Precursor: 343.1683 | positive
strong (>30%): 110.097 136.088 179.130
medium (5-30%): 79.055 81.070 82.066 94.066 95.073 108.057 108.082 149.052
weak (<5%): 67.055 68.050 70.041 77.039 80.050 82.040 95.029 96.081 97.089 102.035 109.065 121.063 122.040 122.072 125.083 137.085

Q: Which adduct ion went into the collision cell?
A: [M+H]+
Q: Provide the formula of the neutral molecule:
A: C17H19FN6O
Q: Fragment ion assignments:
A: 149.052 C8H6FN2+; 110.097 C7H12N+; 79.055 C6H7+
Q: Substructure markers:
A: 77.039 = phenyl
Q: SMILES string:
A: Fc1ccccc1-c1noc(CN2CCCC(Cn3cncn3)C2)n1
Q: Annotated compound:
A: 1-{[3-(2-fluorophenyl)-1,2,4-oxadiazol-5-yl]methyl}-3-[(1H-1,2,4-triazol-1-yl)methyl]piperidine
Q: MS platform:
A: Bruker timsTOF Pro 2
Q: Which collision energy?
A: 60 eV
Q: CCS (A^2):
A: 177.7
